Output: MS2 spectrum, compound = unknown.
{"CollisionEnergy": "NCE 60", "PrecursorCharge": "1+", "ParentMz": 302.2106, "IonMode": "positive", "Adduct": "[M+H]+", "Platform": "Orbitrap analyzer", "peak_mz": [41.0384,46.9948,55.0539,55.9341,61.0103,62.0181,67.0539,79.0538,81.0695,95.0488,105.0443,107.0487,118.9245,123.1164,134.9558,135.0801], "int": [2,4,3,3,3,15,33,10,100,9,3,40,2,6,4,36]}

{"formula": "C19H27NO2", "smiles": "CCC(Oc1ccccc1)C(=O)NC(C)C1CC2CCC1C2"}
